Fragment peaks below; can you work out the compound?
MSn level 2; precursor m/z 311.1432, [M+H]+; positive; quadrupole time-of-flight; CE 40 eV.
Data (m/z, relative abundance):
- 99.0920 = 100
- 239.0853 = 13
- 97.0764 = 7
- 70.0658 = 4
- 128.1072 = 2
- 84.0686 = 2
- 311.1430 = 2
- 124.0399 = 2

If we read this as [M+H]+, the neutral should be 311.1432 - 1.0073 = 310.1359 Da.
Taking C15H22N2O3S from the 36 candidates at 10 ppm (+2.6 ppm error, RDBE 6).
Diagnostic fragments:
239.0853 C11H15N2O2S+, loss of C4H8O
99.0920 C5H11N2+, loss of C10H12O3S
97.0764 C5H9N2+, loss of C10H14O3S
70.0658 C4H8N+, loss of C11H15NO3S
Fragmentation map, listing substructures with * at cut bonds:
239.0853 *CN1CCN(S(=O)(=O)c2ccccc2)CC1
99.0920 *CN1CCN(*)CC1
97.0764 *CN1CCN(*)CC1
The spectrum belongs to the C15H22N2O3S compound O=S(=O)(c1ccccc1)N1CCN(CC2CCOC2)CC1.
